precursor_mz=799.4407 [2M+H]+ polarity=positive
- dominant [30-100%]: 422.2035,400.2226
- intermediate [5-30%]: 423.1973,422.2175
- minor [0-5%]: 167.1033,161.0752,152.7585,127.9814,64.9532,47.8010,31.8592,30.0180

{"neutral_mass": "399.2158", "formula": "C22H29N3O4", "precursor_ion": "C44H59N6O8+", "rdbe": "10", "smiles": "COc1ccc(C2(c3noc(C4CCCCN4C(C)=O)n3)CCCC2)cc1OC", "instrument": "Bruker timsTOF Pro 2", "collision_energy": "20 eV", "ccs": "263.0"}
